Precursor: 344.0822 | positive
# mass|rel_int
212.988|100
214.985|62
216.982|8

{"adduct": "[M+H]+", "neutral_mass": "343.0742", "candidate_formulas": "C16H19Cl2NO3 (+2.1 ppm), C22H14ClNO (-4.3 ppm), C15H16ClF2N3S (+8.1 ppm), C9H18ClN5O5S (+9.3 ppm); 92 CHNOPSFCl formulas within 10 ppm", "formula": "C16H19Cl2NO3", "fragments": "212.988 C10H7Cl2O+", "smiles": "OC1(CNCC2=Cc3cc(Cl)cc(Cl)c3OC2)CCOCC1", "instrument": "Bruker timsTOF Pro 2", "collision_energy": "20 eV", "ccs": "186.6"}
